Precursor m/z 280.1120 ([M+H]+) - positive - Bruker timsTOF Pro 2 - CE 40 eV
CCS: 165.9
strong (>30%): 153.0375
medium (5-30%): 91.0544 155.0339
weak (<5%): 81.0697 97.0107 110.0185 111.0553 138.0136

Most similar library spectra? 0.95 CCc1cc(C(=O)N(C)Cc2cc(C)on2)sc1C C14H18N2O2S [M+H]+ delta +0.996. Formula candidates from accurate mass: C7H16F3N3O5 (+1.9 ppm), C13H17N3O2S (+2.1 ppm), C18H14FNO (-4.4 ppm), C8H18ClN7S (+5.1 ppm), C9H17N3O7 (-6.9 ppm); 23 CHNOPSFCl formulas within 10 ppm. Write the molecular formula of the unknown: C13H17N3O2S. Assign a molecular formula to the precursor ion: C13H18N3O2S+. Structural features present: amide, thiophene. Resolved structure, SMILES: CCc1cc(C(=O)NCCc2nc(C)no2)sc1C.
